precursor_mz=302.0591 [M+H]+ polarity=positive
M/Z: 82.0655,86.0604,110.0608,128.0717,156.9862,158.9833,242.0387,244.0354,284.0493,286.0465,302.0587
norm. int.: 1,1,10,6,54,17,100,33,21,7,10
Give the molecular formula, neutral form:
C13H13ClFNO4
Ion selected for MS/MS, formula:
C13H14ClFNO4+
Which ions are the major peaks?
284.0493 C13H12ClFNO3+; 242.0387 C11H10ClFNO2+; 156.9862 C7H3ClFO+; 128.0717 C6H10NO2+
Tentative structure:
O=C(O)CC1CN(C(=O)c2cc(Cl)ccc2F)CCO1
Instrument:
Bruker timsTOF Pro 2
Collision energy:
20 eV
Collision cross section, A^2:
161.2
